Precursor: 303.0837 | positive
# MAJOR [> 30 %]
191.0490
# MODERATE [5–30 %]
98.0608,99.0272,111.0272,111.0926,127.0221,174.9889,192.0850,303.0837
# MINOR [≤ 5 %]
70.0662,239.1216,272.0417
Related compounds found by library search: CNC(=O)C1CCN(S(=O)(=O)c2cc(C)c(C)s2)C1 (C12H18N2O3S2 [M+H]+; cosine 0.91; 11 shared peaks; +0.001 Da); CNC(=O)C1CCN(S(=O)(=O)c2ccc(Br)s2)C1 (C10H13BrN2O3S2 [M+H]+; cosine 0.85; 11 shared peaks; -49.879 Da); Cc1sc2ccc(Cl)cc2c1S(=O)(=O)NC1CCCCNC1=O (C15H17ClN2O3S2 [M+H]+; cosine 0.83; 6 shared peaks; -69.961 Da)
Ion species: [M+H]+
What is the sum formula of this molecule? C12H18N2O3S2
Signature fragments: 70.0662 = pyrrolinium (proline/pyrrolidine immonium)
What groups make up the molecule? amide; sulfonamide; pyrrolidine; thiophene
Please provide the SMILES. CNC(=O)C1CCN(S(=O)(=O)c2sc(C)cc2C)C1
MS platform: Bruker timsTOF Pro 2
Collision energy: 20/40/60 eV combined
Collision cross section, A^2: 163.9
